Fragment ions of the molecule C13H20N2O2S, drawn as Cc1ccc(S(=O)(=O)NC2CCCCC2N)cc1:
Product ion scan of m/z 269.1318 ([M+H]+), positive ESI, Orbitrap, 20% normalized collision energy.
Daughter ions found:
s, above 30% of base peak: m/z 81.070 [C6H9+], 98.096 [C6H12N+], 252.106 [C13H18NO2S+], 269.132 [C13H21N2O2S+]
m, 5-30%: m/z 96.081 [C6H10N+], 155.016 [C7H7O2S+], 172.043 [C7H10NO2S+], 184.043 [C8H10NO2S+]
